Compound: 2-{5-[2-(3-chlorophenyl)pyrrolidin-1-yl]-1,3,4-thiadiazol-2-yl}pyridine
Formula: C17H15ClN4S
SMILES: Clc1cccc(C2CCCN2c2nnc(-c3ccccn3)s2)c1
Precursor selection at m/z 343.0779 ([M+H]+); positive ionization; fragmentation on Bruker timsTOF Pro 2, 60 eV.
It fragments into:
>30%: 115.055, 125.016, 128.063, 129.071, 130.078
5-30%: 78.034, 89.039, 104.038, 105.045, 127.055, 162.013, 191.039
<5%: 79.042, 99.001, 137.016, 150.024
CCS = 177.6
